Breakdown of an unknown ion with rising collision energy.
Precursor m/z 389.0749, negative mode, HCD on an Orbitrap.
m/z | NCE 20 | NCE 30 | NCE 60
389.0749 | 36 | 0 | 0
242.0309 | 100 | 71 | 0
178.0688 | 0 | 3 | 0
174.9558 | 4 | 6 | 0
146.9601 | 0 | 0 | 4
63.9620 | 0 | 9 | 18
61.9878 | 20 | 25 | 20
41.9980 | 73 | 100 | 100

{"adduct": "[M-H]-", "formula": "C17H18N4O3S2", "smiles": "O=S(=O)(NC1(c2nc(-c3cccnc3)no2)CCCCC1)c1cccs1"}
